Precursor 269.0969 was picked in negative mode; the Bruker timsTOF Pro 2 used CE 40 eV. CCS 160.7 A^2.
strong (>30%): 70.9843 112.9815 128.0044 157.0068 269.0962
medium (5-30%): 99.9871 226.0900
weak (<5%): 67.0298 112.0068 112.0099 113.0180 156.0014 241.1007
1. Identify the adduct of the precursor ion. [M-H]-
2. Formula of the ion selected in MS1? C12H17N2O3S-
3. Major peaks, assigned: 157.0068 C5H5N2O2S-, 128.0044 C4H4N2OS-, 112.9815 C3HN2OS-, 99.9871 C3H2NOS-, 70.9843 C2HNS-
4. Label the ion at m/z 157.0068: C5H5N2O2S-
5. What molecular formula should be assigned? C12H18N2O3S
6. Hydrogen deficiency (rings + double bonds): 5
7. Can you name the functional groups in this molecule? amide; alcohol; thiazole
8. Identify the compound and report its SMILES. CN(C(=O)c1csc(=O)[nH]1)C1CCC(CO)CC1
